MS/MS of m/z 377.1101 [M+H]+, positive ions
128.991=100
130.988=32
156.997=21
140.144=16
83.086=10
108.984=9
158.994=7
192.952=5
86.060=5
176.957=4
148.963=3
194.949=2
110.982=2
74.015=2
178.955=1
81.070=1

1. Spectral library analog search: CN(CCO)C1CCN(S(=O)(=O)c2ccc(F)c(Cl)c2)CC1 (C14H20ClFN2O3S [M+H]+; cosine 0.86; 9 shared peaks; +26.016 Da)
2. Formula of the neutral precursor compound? C16H22ClFN2O3S
3. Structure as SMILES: CC(C)(NS(=O)(=O)c1ccc(F)c(Cl)c1)C(=O)NCC1CCCC1
4. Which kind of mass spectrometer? Bruker timsTOF Pro 2
5. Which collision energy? 60 eV
6. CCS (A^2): 189.1
